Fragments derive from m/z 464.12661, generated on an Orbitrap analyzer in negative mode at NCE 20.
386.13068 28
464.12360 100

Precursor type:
[M-H]-
Which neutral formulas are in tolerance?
C23H26F2NO3PS (0.0 ppm), C17H28N3O8PS (+0.9 ppm), C26H24ClNO5 (-0.9 ppm), C19H23F4N3O4S (-1.4 ppm), C17H31ClF2NO5PS (+4.7 ppm); 149 CHNOPSFCl formulas within 5 ppm
Elemental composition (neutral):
C26H24ClNO5
Record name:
ethyl 4-(1,3-benzodioxol-5-yl)-7-(4-chlorophenyl)-2-methyl-5-oxo-1,4,5,6,7,8-hexahydro-3-quinolinecarboxylate
What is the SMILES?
C1(C(=O)OCC)=C(C)NC2=C(C(=O)CC(c3ccc(Cl)cc3)C2)C1c1ccc2c(c1)OCO2
